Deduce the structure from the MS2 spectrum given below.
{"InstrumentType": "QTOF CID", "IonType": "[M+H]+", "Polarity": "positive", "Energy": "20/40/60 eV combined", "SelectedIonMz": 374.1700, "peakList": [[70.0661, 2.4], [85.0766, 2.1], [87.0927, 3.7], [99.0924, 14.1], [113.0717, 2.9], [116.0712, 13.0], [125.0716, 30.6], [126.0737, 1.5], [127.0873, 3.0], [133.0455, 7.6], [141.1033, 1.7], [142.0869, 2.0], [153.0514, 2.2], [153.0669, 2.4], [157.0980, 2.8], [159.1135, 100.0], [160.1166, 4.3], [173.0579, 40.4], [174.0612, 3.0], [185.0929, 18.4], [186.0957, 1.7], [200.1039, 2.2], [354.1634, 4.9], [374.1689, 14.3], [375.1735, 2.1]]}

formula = C17H22F3N3O3
smiles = COCC(=O)N1CCN(C(=O)NCc2ccc(C(F)(F)F)cc2C)CC1
